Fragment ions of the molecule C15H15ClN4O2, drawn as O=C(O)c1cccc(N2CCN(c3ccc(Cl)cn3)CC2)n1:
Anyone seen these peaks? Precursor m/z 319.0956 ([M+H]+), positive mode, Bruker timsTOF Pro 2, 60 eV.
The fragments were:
76.019 <9> (C5H2N+)
78.034 <20> (C5H4N+)
92.050 <9>
93.045 <13> (C5H5N2+)
111.995 <100> (C5H3ClN+)
113.003 <48>
119.061 <30> (C7H7N2+)
139.006 <8> (C6H4ClN2+)
141.023 <9> (C6H6ClN2+)
153.022 <86> (C7H6ClN2+)
155.037 <20> (C7H8ClN2+)
165.022 <9> (C8H6ClN2+)
166.030 <9>
167.037 <24> (C8H8ClN2+)
181.053 <38> (C9H10ClN2+)
246.080 <7>
Collision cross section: 168.4
